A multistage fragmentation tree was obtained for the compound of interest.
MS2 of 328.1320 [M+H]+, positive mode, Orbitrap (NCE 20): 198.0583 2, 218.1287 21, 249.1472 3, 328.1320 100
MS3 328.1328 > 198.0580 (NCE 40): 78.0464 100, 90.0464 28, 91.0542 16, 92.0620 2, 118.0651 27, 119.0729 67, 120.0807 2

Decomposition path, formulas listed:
C14H22N3O4S+ -(C5H10N2O2)-> C9H12NO2S+
Question: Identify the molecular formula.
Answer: C14H21N3O4S
Question: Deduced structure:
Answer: CN(c1cccc(CNC(=O)NC2(C)COC2)c1)S(C)(=O)=O
Question: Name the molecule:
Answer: 1-{[3-(N-methylmethanesulfonamido)phenyl]methyl}-3-(3-methyloxetan-3-yl)urea
